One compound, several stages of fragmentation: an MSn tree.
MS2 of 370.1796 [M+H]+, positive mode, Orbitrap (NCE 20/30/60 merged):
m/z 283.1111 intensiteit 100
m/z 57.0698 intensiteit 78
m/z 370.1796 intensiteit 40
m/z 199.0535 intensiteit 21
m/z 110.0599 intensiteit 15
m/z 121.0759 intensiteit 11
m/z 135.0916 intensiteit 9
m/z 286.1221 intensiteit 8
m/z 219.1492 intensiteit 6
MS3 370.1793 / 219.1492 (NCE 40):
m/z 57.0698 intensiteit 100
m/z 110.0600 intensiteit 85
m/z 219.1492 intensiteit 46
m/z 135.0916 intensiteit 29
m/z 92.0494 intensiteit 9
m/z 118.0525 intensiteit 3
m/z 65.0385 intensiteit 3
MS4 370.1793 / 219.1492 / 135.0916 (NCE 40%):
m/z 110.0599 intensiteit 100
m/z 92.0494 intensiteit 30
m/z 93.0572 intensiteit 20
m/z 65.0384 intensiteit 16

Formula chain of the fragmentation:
C17H28N3O4S+, minus C4H9NO3S gives C13H19N2O+, minus C5H8O gives C8H11N2+
Formula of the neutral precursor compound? C17H27N3O4S. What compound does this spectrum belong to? 2,2-dimethyl-N-[2-(4-morpholinylsulfonyl)ethyl]-N-(2-pyridinylmethyl)propanamide. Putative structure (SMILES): C1CN(S(=O)(=O)CCN(Cc2ccccn2)C(=O)C(C)(C)C)CCO1.
